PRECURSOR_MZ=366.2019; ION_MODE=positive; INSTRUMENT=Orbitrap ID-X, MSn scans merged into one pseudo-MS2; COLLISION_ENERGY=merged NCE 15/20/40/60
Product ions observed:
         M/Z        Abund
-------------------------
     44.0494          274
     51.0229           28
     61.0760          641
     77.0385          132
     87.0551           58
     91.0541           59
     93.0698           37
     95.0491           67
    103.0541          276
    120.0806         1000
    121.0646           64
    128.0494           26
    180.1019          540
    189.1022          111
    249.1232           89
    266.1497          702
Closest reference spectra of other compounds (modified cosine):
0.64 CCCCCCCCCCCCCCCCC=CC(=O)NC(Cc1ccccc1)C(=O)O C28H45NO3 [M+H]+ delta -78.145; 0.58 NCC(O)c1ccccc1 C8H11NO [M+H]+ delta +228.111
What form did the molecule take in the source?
[M+H]+
Write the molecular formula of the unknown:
C18H27N3O5
Give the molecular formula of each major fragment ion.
266.1497 C13H20N3O3+; 120.0806 C8H10N+; 61.0760 C2H9N2+
Which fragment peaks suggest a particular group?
120.0806 = phenylalanine immonium, 91.0541 = benzyl/tropylium, 77.0385 = phenyl
Tentative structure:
C(CNC(=O)OC(C)(C)C)NC(=O)NC(Cc1ccccc1)C(=O)OC
